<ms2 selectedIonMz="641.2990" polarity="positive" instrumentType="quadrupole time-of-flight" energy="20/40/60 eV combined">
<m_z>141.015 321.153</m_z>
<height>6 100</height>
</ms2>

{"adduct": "[2M+H]+", "neutral_mass": "320.1449", "formula": "C16H18F2N4O", "rdbe": "9", "smiles": "CCn1cnnc1C1CCN(C(=O)c2cc(F)ccc2F)CC1"}
